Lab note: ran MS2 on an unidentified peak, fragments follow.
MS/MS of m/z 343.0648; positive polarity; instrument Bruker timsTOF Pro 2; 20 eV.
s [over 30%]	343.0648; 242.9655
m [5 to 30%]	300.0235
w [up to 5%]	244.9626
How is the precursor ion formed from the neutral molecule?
[M+H]+
Molecular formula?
C14H19BrN2O3
Give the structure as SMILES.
COc1cc(C(=O)N2CCCNCC2)cc(OC)c1Br
